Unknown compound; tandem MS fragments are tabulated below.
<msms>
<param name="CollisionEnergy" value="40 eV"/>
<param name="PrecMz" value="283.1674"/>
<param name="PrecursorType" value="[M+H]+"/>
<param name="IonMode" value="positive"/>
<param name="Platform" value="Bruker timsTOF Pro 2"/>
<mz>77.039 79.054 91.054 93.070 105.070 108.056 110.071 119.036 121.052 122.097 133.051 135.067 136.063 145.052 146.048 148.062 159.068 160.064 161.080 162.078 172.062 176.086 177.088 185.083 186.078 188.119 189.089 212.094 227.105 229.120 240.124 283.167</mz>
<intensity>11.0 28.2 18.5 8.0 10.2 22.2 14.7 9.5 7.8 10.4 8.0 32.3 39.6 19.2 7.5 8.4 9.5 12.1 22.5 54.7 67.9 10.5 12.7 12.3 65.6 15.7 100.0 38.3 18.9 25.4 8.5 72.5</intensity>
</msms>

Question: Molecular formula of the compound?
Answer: C15H18N6
Question: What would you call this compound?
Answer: 4-(2,3,3a,4,7,7a-hexahydro-1H-isoindol-2-yl)-6-(1H-pyrazol-1-yl)pyrimidin-5-amine
Question: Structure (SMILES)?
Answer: Nc1c(N2CC3CC=CCC3C2)ncnc1-n1cccn1
